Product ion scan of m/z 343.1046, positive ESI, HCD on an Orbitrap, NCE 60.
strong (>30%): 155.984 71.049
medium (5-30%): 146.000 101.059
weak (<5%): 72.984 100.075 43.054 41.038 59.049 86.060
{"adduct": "[M+H]+", "neutral_mass": "342.0982", "fragments": "155.984 C6H3ClNO2+; 101.059 C5H9O2+; 100.075 C5H10NO+; 71.049 C4H7O+", "formula": "C15H19ClN2O5", "rdbe": "7", "smiles": "COC(=O)CCCNC(=O)c1cnc(OC2CCOC2)c(Cl)c1"}
